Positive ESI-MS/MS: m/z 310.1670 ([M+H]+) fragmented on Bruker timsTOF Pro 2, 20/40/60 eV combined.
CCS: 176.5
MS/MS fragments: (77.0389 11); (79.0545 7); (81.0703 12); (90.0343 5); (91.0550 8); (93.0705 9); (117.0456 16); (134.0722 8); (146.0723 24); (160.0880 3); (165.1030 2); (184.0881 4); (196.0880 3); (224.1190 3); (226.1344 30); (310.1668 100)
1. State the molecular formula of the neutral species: C17H19N5O
2. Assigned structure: c1(C)noc(C23CCCC2CN(c2ccc(C#N)c(C)n2)C3)n1
